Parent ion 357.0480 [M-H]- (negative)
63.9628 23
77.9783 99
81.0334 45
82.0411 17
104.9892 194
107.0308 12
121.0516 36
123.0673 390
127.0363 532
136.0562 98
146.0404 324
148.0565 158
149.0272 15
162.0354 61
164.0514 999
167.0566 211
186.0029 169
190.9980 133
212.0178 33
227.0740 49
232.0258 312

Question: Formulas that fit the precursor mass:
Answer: C11H6F4N8O2 (+0.8 ppm), C13H12F2N4O4S (+1.5 ppm), C17H12FN2O4P (+9.5 ppm); 152 CHNOPSFCl formulas within 10 ppm
Question: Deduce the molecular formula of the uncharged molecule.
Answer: C13H12F2N4O4S
Question: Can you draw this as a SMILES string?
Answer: O=C(O)C1Cn2cnnc2CN1S(=O)(=O)Cc1ccc(F)cc1F
Question: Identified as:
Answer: 7-[(2,4-difluorophenyl)methanesulfonyl]-5H,6H,7H,8H-[1,2,4]triazolo[4,3-a]pyrazine-6-carboxylic acid
Question: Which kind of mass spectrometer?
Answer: Bruker timsTOF Pro 2
Question: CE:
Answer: 40 eV
Question: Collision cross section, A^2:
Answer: 171.5
